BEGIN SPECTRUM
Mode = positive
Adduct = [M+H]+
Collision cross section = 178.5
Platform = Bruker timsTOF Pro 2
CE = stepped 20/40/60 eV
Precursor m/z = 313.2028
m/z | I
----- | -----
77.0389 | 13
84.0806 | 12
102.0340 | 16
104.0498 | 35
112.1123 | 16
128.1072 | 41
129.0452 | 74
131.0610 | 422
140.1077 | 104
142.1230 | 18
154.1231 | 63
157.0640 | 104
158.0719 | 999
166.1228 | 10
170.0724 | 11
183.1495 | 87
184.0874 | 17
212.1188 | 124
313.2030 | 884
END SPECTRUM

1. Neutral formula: C18H24N4O
2. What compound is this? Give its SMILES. CC1CN(C2CCN(c3ncnc4ccccc34)CC2)CCO1
